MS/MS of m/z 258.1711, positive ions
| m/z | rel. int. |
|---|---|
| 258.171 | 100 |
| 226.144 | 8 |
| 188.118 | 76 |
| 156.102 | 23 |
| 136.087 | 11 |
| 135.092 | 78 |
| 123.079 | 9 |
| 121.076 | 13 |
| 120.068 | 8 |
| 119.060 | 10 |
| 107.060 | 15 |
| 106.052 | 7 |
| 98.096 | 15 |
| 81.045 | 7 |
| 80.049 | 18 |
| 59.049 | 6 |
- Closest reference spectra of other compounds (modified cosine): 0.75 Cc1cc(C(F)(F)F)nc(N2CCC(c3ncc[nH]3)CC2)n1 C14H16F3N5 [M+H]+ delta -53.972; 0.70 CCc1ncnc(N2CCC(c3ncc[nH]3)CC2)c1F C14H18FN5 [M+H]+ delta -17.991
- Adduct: [M+H]+
- Assigned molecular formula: C14H19N5
- Note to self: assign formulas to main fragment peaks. 188.118 C11H14N3+, 135.092 C8H11N2+, 121.076 C7H9N2+, 107.060 C6H7N2+, 80.049 C5H6N+
- What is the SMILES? Cc1cnc(C)c(N2CCC(c3ncc[nH]3)CC2)n1
- Instrument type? Orbitrap ID-X, MSn scans merged into one pseudo-MS2
- Collision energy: NCE 20/30/40/45/60 merged
